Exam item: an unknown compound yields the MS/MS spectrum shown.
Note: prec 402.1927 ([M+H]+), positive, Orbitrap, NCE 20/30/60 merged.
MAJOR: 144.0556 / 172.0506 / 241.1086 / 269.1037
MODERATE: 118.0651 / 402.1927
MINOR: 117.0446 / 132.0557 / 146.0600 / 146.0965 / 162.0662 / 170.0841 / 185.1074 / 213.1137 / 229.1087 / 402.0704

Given [M+H]+, one obtains M = 402.1927 - 1.0073 = 401.1854 Da.
For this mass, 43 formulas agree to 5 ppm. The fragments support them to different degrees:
C14H25FN9O2P +0.3 ppm, 73%
C23H23N5O2 +0.6 ppm, 100%
C17H29Cl2N7 -1.8 ppm, 86%
C20H24FN5O3 -2.2 ppm, 100%
Candidate C23H23N5O2 preferred (+0.6 ppm, RDBE 15); candidates such as C20H24FN5O3 achieve the same coverage only with more heteroatom kinds.
Interpretation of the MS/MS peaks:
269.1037 C14H13N4O2+, loss of C9H11N
241.1086 C13H13N4O+, loss of C10H11NO
229.1087 C12H13N4O+, loss of C11H11NO
118.0651 C8H8N+, loss of C15H16N4O2
Structural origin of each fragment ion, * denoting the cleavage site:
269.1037 *C(=O)Cn1c(=O)c2nnc(CCC)n2c2ccccc21
241.1086 *Cn1c(=O)c2nnc(CCC)n2c2ccccc21
229.1087 *n1c(=O)c2nnc(CCC)n2c2ccccc21
Compound: CCCc1nnc2c(=O)n(CC(=O)N3CCCc4ccccc43)c3ccccc3n12; Formula: C23H23N5O2
